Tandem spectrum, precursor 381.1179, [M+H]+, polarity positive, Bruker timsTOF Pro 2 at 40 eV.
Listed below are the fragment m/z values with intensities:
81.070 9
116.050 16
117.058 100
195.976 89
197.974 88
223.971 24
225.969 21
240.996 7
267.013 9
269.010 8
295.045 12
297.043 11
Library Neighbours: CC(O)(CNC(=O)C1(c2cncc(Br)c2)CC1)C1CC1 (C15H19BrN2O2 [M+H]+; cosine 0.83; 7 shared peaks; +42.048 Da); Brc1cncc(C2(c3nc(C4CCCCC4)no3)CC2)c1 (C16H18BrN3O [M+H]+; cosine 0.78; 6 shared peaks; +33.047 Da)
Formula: C18H25BrN2O2
Fragments: 295.045 C13H16BrN2O+, 223.971 C9H7BrNO+, 195.976 C8H7BrN+, 117.058 C8H7N+, 116.050 C8H6N+
Groups: amide; pyridine; aryl bromide
Name: 1-(5-bromopyridin-3-yl)-N-[2,2-dimethyl-3-(propan-2-yloxy)cyclobutyl]cyclopropane-1-carboxamide
Smiles: CC(C)OC1CC(NC(=O)C2(c3cncc(Br)c3)CC2)C1(C)C
